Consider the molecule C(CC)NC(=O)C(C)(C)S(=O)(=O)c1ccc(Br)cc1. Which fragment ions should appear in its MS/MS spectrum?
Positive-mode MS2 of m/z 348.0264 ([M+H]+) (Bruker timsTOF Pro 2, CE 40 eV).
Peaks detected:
72.081 : 0.05 (C4H10N+)
86.061 : 0.12 (C4H8NO+)
96.003 : 0.07 (C5H4S+)
100.076 : 0.10 (C5H10NO+)
100.112 : 1.00 (C6H14N+)
101.084 : 0.10 (C5H11NO+)
114.092 : 0.16 (C6H12NO+)
123.998 : 0.05 (C6H4OS+)
128.108 : 0.42 (C7H14NO+)
129.116 : 0.33 (C7H15NO+)
174.922 : 0.05 (C5H4BrS+)
202.917 : 0.36 (C6H4BrOS+)
202.921 : 0.08
Ion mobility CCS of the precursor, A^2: 168.2
